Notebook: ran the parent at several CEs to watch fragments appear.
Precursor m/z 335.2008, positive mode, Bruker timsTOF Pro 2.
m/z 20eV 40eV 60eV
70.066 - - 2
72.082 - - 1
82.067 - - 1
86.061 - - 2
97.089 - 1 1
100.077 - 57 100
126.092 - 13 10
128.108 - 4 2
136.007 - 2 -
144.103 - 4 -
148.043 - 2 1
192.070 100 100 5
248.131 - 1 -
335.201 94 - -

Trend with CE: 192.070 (C7H14NO3S+) dominant early, 100.077 (C5H10NO+) dominant late.
How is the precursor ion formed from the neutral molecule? [M+H]+
Composition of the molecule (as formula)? C15H30N2O4S
Inferred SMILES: CC(C)(C)C1CN(S(=O)(=O)CCCN2CCOCC2)CCO1
